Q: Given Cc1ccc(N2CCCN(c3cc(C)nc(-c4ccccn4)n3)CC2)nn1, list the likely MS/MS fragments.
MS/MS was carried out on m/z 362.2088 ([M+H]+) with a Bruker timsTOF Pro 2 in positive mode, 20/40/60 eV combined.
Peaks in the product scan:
122.0717 <0.19>
148.0876 <0.21>
150.1033 <0.37>
176.1190 <0.36>
199.0988 <0.15>
213.1142 <0.11>
227.1296 <0.16>
362.2094 <1.00>
CCS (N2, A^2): 179.8
